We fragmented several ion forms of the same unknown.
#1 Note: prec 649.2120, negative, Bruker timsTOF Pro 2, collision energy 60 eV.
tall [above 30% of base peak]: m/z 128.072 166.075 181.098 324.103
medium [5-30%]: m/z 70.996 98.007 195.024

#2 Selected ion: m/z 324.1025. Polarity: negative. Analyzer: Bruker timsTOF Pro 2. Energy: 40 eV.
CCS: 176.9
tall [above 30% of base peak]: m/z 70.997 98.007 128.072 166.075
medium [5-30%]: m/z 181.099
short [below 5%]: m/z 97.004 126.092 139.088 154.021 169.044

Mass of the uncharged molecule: 325.1096 from 649.2120 as [2M-H]-, 325.1098 from 324.1025 as [M-H]-.
Formula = C14H19N3O4S
Fragments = from the [M-H]- precursor, 181.099 C9H13N2O2-, 166.075 C8H10N2O2-, 128.072 C6H10NO2-, 98.007 C4H4NS-
Smiles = N(C)(CC(=O)N1CCCC(C(=O)O)C1)C(=O)c1scnc1C
